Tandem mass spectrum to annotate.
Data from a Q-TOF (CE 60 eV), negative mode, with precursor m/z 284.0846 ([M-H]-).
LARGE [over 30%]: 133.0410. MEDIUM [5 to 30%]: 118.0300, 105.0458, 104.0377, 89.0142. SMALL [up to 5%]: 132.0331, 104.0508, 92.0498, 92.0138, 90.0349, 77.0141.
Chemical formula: C15H12FN3O2
Give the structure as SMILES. Cc1ccn(CC(=O)Nc2ccccc2F)c(=O)c1C#N
